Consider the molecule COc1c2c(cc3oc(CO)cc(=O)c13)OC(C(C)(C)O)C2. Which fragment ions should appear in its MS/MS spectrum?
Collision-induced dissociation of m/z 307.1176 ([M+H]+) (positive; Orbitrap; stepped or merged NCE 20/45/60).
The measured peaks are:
307.118 <100> <C16H19O6+>
235.060 <33> <C12H11O5+>
259.060 <23> <C14H11O5+>
221.045 <10> <C11H9O5+>
233.045 <8> <C12H9O5+>
59.049 <6> <C3H7O+>
234.053 <5> <C12H10O5+>
177.055 <5> <C10H9O3+>
289.108 <4> <C16H17O5+>
207.065 <3> <C11H11O4+>
161.060 <3> <C10H9O2+>
205.050 <3> <C11H9O4+>
257.081 <2> <C15H13O4+>
189.055 <2> <C11H9O3+>
133.065 <2>
217.050 <2> <C12H9O4+>
